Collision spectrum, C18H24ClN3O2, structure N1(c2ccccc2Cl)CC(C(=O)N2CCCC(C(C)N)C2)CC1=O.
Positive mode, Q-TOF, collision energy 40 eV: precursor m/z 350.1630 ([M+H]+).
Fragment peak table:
**abundant (30-100%)** 140.0267 [C7H7ClN+],112.1128 [C7H14N+],194.0377 [C10H9ClNO+]
**less abundant (5-30%)** 194.1186 [C11H16NO2+],211.1449 [C11H19N2O2+],166.1232 [C10H16NO+],265.0750 [C13H14ClN2O2+],333.1372 [C18H22ClN2O2+]
Ion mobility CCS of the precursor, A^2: 179.3
